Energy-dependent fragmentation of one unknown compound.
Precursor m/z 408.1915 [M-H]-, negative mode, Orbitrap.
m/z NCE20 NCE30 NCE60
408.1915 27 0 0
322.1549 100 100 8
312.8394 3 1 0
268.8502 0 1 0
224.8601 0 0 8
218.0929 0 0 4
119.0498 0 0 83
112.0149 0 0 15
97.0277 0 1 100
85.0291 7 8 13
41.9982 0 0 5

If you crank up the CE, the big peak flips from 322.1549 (C19H20N3O2-) to 97.0277 (C3H3N3O-).
- Candidate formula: C23H27N3O4
- Superclass/class: Benzene and substituted derivatives / Phenoxyacetic acid derivatives
- SMILES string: Cc1ccc(Cn2nc(CCCc3ccc(OC(C)(C)C(=O)O)cc3)[nH]c2=O)cc1
